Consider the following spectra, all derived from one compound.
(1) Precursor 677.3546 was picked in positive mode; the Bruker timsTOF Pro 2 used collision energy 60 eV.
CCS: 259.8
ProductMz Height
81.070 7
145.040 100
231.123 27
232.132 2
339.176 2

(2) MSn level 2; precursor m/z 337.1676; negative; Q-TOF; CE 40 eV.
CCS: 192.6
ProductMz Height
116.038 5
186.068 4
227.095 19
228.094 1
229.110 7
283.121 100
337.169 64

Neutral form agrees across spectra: 338.1737 from 677.3546 as [2M+H]+, 338.1749 from 337.1676 as [M-H]-.
1. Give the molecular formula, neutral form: C19H22N4O2
2. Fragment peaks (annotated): from the [2M+H]+ precursor, 231.123 C12H15N4O+; 145.040 C8H5N2O+; 81.070 C6H9+
3. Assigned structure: c1cc(C(=O)N2CCN(C(=O)C3CC=CCC3)CC2)cc2nc[nH]c12
